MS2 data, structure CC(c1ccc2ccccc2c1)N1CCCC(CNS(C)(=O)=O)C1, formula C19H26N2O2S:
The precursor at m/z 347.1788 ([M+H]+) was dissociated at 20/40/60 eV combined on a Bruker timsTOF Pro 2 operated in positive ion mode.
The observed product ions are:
masses: [347.179,193.101,155.086,154.078,153.070,129.070,128.062,127.055,115.055]
heights: [3,26,100,8,12,5,4,5,4]
Collision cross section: 183.6
